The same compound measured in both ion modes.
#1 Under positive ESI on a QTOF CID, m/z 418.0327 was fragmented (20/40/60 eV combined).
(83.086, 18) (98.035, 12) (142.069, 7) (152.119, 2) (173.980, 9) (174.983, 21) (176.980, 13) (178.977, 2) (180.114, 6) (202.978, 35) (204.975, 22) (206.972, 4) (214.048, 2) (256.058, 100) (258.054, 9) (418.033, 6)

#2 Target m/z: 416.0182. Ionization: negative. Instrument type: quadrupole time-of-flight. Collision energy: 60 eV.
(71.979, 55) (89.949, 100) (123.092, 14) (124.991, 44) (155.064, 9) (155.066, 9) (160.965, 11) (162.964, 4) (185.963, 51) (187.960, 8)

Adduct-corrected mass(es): 417.0254 from 418.0327 as [M+H]+, 417.0255 from 416.0182 as [M-H]-.
formula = C15H17Cl2N5OS2
fragments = from the [M+H]+ precursor, 256.058 C10H14N3OS2+, 174.983 C6H5Cl2N2+, 173.980 C4H4N3OS2+, 83.086 C6H11+
smiles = O=C(CSc1nnc(NC2CCCCC2)s1)Nc1ncc(Cl)cc1Cl
